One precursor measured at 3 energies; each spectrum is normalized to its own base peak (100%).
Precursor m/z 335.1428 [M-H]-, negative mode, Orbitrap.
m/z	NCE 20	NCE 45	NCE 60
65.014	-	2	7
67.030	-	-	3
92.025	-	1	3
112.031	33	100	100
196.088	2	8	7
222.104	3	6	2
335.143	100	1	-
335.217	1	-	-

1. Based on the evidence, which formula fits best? C15H18F2N6O
2. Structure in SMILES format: N1(c2nc(C(C)C)c(F)c(=O)[nH]2)CCN(c2ncncc2F)CC1
